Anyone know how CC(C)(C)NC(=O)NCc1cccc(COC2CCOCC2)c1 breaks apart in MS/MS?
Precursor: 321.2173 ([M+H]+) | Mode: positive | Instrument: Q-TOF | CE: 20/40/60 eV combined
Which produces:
77.0385 6 C6H5+
80.0494 3 C5H6N+
91.0542 9 C7H7+
93.0700 5 C7H9+
103.0543 4 C8H7+
105.0699 7 C8H9+
118.0653 2 C8H8N+
119.0729 4 C8H9N+
120.0811 47 C8H10N+
134.0601 3 C8H8NO+
146.0604 14 C9H8NO+
163.0871 100 C9H11N2O+
219.1498 21 C13H19N2O+
222.1488 3 C13H20NO2+
